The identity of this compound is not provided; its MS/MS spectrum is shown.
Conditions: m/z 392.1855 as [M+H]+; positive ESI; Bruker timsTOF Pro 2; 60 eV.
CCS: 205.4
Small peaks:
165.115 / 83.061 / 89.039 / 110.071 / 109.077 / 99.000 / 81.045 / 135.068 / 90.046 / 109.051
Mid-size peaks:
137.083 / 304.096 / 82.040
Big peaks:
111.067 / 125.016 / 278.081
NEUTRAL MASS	391.1775
PRECURSOR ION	C19H27ClN5O2+
FRAGMENTS	304.096 C14H15ClN5O+; 278.081 C12H13ClN5O+; 125.016 C7H6Cl+; 111.067 C4H7N4+; 89.039 C7H5+; 82.040 C3H4N3+
DIAGNOSTIC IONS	125.016 = chlorobenzyl
FORMULA	C19H26ClN5O2
RDBE	9
SMILES	N(Cc1ccc(Cl)cc1)C(=O)c1nnc(N2CCC(OC(C)C)CC2)n1C
